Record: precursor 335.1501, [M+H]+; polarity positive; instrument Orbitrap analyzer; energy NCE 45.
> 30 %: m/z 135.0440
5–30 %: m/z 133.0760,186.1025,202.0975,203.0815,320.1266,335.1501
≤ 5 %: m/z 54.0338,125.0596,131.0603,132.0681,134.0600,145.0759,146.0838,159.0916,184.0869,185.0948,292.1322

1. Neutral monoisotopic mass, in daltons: 334.1430
2. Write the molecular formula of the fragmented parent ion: C19H19N4O2+
3. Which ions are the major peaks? 320.1266 C18H16N4O2+; 203.0815 C11H11N2O2+; 133.0760 C8H9N2+
4. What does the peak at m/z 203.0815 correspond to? C11H11N2O2+
5. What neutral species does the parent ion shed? CH3 (a methyl radical) to 320.1266
6. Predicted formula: C19H18N4O2
7. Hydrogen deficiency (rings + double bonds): 13
8. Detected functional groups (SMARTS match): methoxy, benzene ring, imidazole
9. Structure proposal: COc1ccc(-c2nc(CCn3c(C)nc4ccccc43)no2)cc1
